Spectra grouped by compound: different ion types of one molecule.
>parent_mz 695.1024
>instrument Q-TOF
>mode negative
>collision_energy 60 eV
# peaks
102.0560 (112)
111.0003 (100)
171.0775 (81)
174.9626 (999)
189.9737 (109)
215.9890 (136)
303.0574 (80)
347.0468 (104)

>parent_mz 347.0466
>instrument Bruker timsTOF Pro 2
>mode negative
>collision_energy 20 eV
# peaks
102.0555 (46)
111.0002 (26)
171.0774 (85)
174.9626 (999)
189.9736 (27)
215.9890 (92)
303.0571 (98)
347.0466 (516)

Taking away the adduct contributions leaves 348.0548 from 695.1024 as [2M-H]-; 348.0539 from 347.0466 as [M-H]-.
What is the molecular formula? C13H17ClN2O5S
Assign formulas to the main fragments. from the [M-H]- precursor, 303.0571 C12H16ClN2O3S-, 215.9890 C8H7ClNO2S-, 174.9626 C6H4ClO2S-, 171.0774 C7H11N2O3-, 102.0555 C4H8NO2-
Compound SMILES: C(=O)(O)C(CC)NC(=O)C(C)NS(=O)(=O)c1ccc(Cl)cc1
Which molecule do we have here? 2-[2-(4-chlorobenzenesulfonamido)propanamido]butanoic acid
